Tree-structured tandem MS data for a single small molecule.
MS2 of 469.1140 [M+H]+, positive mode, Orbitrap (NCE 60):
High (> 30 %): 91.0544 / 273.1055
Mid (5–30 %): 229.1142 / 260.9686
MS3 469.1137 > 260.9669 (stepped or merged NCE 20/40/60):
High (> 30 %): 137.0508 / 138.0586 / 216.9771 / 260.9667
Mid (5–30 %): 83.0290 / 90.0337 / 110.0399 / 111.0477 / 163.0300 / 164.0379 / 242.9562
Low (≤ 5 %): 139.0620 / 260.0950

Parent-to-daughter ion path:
C21H27BrFN2O4+ -(C13H20O2)-> C8H7BrFN2O2+
- Based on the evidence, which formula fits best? C21H26BrFN2O4
- Assigned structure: CC(C)(C)OC(=O)Nc1cc(Br)c(NCC(O)COCc2ccccc2)cc1F
